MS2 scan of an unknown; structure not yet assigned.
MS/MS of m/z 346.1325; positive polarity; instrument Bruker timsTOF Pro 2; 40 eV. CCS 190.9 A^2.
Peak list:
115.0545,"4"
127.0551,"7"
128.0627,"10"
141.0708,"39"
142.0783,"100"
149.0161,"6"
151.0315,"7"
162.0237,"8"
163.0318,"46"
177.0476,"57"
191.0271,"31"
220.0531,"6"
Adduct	[M+H]+
Formula	C18H20ClN3O2
Smiles	CCc1onc(C)c1NC(=O)N1CC=C(c2cccc(Cl)c2)CC1
